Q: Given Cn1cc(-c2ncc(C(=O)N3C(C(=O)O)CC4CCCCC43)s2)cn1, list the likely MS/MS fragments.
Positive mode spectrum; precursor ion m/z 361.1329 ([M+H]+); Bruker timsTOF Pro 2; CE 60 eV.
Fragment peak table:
[79.0546, 20] C6H7+
[81.0704, 22] C6H9+
[95.0861, 11] C7H11+
[98.0063, 35]
[107.0863, 10] C8H11+
[108.0563, 44]
[110.0065, 13]
[112.0223, 10]
[122.0970, 11] C8H12N+
[125.0175, 100]
[138.0249, 11]
[139.0331, 23]
[150.0919, 11] C9H12NO+
[151.0208, 16]
[164.0286, 50] C7H6N3S+
[165.0361, 18]
[166.0441, 86] C7H8N3S+
[179.0517, 10]
[194.0389, 11] C8H8N3OS+
[210.0337, 15]
CCS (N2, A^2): 188.8
